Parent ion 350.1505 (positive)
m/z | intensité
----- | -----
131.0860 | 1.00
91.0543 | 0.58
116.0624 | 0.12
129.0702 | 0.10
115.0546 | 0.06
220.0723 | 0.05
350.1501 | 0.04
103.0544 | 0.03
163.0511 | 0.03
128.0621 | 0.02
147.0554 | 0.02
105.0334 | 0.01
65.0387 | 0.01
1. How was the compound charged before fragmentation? [M+H]+
2. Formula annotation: C20H19N3O3
3. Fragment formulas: 131.0860 C10H11+, 116.0624 C9H8+, 91.0543 C7H7+
4. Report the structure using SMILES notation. O=C(COc1cccc(-c2nnco2)c1)NC(c1ccccc1)C1CC1
5. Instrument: Bruker timsTOF Pro 2
6. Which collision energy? stepped 20/40/60 eV
7. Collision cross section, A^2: 176.8
